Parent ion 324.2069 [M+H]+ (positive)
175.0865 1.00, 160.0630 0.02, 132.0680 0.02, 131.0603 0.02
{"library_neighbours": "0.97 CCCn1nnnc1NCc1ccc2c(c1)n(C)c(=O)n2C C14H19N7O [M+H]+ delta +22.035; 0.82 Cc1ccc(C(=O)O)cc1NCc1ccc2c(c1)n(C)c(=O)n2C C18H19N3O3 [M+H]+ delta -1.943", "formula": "C20H25N3O", "fragments": "175.0865 C10H11N2O+", "rdbe": "10", "smiles": "CC(CCc1ccccc1)NCc1ccc2c(c1)n(C)c(=O)n2C", "instrument": "Orbitrap ID-X", "collision_energy": "NCE 60"}
